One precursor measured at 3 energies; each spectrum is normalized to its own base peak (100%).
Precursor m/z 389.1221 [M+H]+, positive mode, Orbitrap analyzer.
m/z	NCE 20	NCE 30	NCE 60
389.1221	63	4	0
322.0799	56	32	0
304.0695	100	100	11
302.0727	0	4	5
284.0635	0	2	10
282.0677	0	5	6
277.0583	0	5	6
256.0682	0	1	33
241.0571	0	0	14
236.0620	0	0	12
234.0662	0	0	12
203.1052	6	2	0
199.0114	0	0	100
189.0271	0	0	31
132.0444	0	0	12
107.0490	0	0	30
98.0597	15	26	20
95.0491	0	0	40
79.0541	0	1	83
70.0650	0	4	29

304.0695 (C15H9F3N3O+) is most intense at low collision energy but is overtaken by 199.0114 (C8H2F3N2O+) at high collision energy.
fragments: 322.0799 C15H11F3N3O2+; 304.0695 C15H9F3N3O+; 284.0635 C15H8F2N3O+; 256.0682 C14H8F2N3+; 234.0662 C14H8N3O+; 199.0114 C8H2F3N2O+; 189.0271 C7H4F3N2O+; 132.0444 C8H6NO+
formula: C19H15F3N4O2
smiles: N#Cc1cc(C(=O)Nc2cccc(CN3CCCC3=O)c2)cnc1C(F)(F)F
